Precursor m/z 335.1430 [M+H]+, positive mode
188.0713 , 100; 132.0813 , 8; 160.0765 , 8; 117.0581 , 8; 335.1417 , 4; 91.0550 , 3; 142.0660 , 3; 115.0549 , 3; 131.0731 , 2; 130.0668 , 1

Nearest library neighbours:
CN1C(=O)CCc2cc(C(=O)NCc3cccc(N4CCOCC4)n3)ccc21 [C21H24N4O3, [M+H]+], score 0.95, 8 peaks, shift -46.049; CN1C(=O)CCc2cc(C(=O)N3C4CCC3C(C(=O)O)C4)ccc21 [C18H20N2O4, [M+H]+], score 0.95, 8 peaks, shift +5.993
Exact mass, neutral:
334.1351
Candidate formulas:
C17H22N2O3S (+1.8 ppm), C14H26ClF3OS (+3.7 ppm), C10H25ClFN4O3P (+6.1 ppm), C16H25Cl2FN2 (-6.5 ppm), C14H23F5OS (-9.7 ppm); 63 CHNOPSFCl formulas within 10 ppm
Elemental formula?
C17H22N2O3S
What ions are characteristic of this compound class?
91.0550 = benzyl/tropylium
In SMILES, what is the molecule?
N1(C(=O)c2ccc3c(c2)CCC(=O)N3C)CCS(=O)CC(C)C1
Compound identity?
1-methyl-6-(6-methyl-1-oxo-1lambda4,4-thiazepane-4-carbonyl)-1,2,3,4-tetrahydroquinolin-2-one
Instrument:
Bruker timsTOF Pro 2
CE:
stepped 20/40/60 eV
CCS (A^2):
179.0
